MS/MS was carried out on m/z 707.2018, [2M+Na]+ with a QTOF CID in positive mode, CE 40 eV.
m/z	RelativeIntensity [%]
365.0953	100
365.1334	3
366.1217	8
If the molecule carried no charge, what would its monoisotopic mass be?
342.1072
Which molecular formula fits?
C15H22N2O3S2
Formula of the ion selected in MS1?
C30H44N4NaO6S4+
